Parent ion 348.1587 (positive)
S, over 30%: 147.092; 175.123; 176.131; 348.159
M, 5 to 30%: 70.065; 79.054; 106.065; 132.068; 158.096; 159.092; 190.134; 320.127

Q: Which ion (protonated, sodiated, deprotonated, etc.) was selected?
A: [M+H]+
Q: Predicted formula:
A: C17H22ClN5O
Q: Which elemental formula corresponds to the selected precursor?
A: C17H23ClN5O+
Q: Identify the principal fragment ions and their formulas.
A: 320.127 C15H19ClN5O+; 176.131 C11H16N2+; 175.123 C11H15N2+; 158.096 C11H12N+; 147.092 C9H11N2+
Q: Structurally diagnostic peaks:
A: 70.065 = pyrrolinium (proline/pyrrolidine immonium)
Q: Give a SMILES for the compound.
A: CCOc1nc(NCc2cc(C)nc(N3CCCC3)c2)ncc1Cl
Q: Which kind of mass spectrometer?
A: Orbitrap ID-X, MSn scans merged into one pseudo-MS2
Q: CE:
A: NCE 20/40/45/60 merged
